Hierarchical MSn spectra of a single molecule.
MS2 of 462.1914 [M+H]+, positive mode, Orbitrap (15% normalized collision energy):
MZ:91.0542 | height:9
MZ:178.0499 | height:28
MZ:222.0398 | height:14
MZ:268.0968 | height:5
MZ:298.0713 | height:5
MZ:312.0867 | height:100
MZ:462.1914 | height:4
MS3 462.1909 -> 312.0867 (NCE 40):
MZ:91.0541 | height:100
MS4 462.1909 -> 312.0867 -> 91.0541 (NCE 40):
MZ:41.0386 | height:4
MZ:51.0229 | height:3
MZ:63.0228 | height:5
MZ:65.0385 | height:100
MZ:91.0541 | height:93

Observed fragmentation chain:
C27H28NO6+ -(C10H14O)-> C17H14NO5+ -(C10H7NO5)-> C7H7+
- Which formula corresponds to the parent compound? C27H27NO6
- Resolved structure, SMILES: c1ccccc1COC(=O)C1=C(N)Oc2cc(C)oc(=O)c2C1c1ccccc1OCCCC
